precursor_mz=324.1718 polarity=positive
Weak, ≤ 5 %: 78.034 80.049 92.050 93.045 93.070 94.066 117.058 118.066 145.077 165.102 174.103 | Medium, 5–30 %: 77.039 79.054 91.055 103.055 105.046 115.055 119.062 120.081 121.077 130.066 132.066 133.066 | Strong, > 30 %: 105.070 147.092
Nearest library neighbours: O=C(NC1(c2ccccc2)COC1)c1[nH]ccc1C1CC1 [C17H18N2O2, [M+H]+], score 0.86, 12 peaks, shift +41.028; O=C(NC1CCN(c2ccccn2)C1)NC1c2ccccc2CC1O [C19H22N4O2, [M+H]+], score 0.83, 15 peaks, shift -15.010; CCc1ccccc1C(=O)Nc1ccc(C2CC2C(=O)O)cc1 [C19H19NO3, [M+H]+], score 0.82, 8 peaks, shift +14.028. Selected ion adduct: [M+H]+. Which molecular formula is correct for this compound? C19H21N3O2. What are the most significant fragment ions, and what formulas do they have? 147.092 C9H11N2+, 133.066 C9H9O+, 115.055 C9H7+, 105.070 C8H9+, 103.055 C8H7+, 91.055 C7H7+, 79.054 C6H7+, 77.039 C6H5+. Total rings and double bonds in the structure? 11. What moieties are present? amide; alcohol; benzene ring; pyridine; pyrrolidine. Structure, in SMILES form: O=C(NC1c2ccccc2CC1O)c1cc(N2CCCC2)ccn1. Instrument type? Bruker timsTOF Pro 2. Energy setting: 60 eV. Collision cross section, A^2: 183.4.
